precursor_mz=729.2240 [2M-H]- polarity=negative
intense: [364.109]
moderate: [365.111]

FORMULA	C15H19N5O4S
RDBE	9
INSTRUMENT	Bruker timsTOF Pro 2
COLLISION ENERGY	20 eV
CCS	252.8
